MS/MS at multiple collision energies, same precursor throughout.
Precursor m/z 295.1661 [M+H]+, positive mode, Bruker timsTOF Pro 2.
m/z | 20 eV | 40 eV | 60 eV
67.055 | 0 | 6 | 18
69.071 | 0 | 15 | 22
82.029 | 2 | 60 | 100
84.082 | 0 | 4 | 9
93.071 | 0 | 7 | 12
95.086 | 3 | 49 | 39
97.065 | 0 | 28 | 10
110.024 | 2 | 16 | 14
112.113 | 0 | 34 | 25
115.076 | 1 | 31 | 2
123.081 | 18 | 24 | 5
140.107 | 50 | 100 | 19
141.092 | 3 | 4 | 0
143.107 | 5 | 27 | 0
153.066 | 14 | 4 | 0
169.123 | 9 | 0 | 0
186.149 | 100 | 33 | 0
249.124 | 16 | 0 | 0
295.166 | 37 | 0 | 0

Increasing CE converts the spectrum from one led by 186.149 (C10H20NO2+) to one led by 82.029 (C4H4NO+).
Fragment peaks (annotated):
249.124 C13H17N2O3+, 186.149 C10H20NO2+, 153.066 C7H9N2O2+, 143.107 C8H15O2+, 140.107 C8H14NO+, 123.081 C8H11O+, 115.076 C6H11O2+, 112.113 C7H14N+
Which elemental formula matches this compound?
C15H22N2O4
Propose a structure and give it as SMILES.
CCOC(=O)C1CCC(C)N(C(=O)Cc2ccon2)C1C
